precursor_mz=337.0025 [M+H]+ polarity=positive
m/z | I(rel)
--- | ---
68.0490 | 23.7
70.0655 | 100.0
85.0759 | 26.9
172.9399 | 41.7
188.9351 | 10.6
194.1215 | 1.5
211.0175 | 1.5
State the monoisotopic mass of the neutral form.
335.9943
Write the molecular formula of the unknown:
C11H14BrFN2O2S
Anything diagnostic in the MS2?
70.0655 = pyrrolinium (proline/pyrrolidine immonium)
Proposed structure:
CN(C1CCNC1)S(=O)(=O)c1ccc(F)cc1Br
Which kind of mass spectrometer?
Bruker timsTOF Pro 2
Which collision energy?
60 eV
Collision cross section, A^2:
160.4
